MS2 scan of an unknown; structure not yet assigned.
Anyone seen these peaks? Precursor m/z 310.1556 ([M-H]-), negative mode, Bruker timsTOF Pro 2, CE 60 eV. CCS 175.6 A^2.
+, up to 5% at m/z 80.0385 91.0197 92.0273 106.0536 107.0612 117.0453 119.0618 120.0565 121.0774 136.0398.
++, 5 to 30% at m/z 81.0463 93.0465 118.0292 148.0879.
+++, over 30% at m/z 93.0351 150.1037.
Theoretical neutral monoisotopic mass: 311.1634. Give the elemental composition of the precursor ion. C18H20N3O2-. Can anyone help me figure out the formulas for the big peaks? 150.1037 C8H12N3-; 148.0879 C8H10N3-; 121.0774 C7H9N2-; 118.0292 C7H4NO-; 106.0536 C6H6N2-; 93.0465 C5H5N2-; 93.0351 C6H5O-; 81.0463 C4H5N2-. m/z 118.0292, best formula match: C7H4NO-. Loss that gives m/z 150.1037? C10H8O2. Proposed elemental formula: C18H21N3O2. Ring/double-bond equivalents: 10. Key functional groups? amide, benzene ring, piperidine, imidazole. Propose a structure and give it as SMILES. c1(OC2CC2)ccccc1C(=O)N1CCCC(c2ncc[nH]2)C1.
